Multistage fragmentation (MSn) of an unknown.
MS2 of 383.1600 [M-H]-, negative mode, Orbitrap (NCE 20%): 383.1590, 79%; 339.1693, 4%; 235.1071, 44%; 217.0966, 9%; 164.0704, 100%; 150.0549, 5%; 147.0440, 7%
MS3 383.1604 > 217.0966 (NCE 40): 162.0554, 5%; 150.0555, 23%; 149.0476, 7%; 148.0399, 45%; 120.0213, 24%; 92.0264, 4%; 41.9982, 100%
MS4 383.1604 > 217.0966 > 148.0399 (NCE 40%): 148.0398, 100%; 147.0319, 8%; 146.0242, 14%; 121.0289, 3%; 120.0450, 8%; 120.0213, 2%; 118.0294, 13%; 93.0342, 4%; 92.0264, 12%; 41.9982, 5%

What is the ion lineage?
C21H23N2O5- -(C9H10O3)-> C12H13N2O2- -(C4H7N)-> C8H6NO2-
What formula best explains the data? C21H24N2O5
Which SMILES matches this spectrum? COc1ccc(C(=O)NCCCC(=O)NC(Cc2ccccc2)C(=O)O)cc1
